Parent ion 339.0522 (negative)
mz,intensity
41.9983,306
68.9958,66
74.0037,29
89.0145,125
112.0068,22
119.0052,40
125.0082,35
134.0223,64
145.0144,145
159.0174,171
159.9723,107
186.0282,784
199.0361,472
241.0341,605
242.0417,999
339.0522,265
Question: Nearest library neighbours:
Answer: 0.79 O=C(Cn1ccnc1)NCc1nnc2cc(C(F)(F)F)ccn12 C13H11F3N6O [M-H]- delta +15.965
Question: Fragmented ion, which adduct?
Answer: [M-H]-
Question: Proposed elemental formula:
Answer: C14H11F3N4OS
Question: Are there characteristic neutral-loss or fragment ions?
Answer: 41.9983 = cyanate
Question: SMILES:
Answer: O=C(Cc1ccsc1)NCc1nnc2cc(C(F)(F)F)ccn12
Question: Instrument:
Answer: Orbitrap ID-X, MSn scans merged into one pseudo-MS2
Question: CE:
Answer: merged NCE 20/30/40/60
